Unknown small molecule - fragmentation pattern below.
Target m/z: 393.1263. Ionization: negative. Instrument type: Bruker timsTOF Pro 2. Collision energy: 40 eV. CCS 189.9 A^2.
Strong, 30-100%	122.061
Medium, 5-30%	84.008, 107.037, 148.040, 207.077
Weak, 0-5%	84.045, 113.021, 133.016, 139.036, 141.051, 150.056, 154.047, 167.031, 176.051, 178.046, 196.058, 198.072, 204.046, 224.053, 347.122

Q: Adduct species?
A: [M+HCOO]-
Q: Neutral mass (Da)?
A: 348.1285
Q: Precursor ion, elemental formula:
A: C19H19F2N2O5-
Q: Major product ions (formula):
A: 347.122 C18H17F2N2O3-, 207.077 C10H11N2O3-, 176.051 C10H7FNO-, 150.056 C8H8NO2-, 148.040 C8H6NO2-, 122.061 C7H8NO-, 107.037 C6H5NO-, 84.008 C3H2NO2-
Q: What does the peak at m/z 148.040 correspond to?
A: C8H6NO2-
Q: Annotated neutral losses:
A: CH2O2 (formic acid from the adduct) to 347.122
Q: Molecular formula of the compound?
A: C18H18F2N2O3
Q: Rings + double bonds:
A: 10
Q: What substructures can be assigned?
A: amide; alcohol; methoxy; benzene ring; pyridine; pyrrolidine; aryl fluoride
Q: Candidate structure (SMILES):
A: COc1ccc(CC(=O)N2CC(O)CC2c2ccc(F)c(F)c2)nc1
